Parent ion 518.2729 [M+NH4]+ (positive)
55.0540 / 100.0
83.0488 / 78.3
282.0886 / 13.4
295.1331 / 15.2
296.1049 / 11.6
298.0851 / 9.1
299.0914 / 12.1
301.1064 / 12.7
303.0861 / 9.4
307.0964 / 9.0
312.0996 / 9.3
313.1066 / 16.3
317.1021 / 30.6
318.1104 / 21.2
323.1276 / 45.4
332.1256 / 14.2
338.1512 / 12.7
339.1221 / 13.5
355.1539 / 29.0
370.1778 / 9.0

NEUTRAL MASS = 500.2410
CANDIDATE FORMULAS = C22H32ClF3N8 (0.0 ppm), C19H33ClN10O4 (+3.2 ppm), C23H27F3N10 (+3.7 ppm), C28H36O8 (-3.9 ppm); 120 CHNOPSFCl formulas within 5 ppm
FORMULA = C28H36O8
PRECURSOR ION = C28H40NO8+
CLASS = Phenylpropanoids and polyketides / Tannins
NP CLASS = Shikimates and Phenylpropanoids; Lignans; Dibenzocyclooctadienes lignans
SMILES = COc1c(OC)c(OC)cc2c1-c1c(cc(OC)c(OC)c1OC(=O)C(C)=CC)CC(C)C(C)(O)C2
INSTRUMENT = Orbitrap ID-X
COLLISION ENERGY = NCE 60%
